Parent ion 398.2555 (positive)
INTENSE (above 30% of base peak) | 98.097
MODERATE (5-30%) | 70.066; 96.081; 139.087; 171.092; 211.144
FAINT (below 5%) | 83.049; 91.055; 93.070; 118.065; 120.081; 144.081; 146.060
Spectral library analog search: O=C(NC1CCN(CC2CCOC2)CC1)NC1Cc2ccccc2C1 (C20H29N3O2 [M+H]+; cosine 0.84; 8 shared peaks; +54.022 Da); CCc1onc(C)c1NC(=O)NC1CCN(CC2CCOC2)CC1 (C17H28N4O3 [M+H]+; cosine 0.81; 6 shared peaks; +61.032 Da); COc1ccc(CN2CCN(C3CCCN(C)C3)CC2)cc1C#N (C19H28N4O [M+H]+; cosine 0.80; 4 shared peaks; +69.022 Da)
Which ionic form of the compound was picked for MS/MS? [M+H]+
Uncharged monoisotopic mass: 397.2478
Predicted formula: C22H31N5O2
Exercise: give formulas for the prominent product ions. 211.144 C11H19N2O2+; 171.092 C11H11N2+; 146.060 C9H8NO+; 139.087 C7H11N2O+; 98.097 C6H12N+; 96.081 C6H10N+; 91.055 C7H7+; 70.066 C4H8N+
What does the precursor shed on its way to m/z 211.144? C11H13N3
What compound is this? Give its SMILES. O=C(NCc1ccc(Cn2cccn2)cc1)NC1CCN(CC2CCOC2)CC1
Instrument: Bruker timsTOF Pro 2
CE: 60 eV
CCS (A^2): 190.0
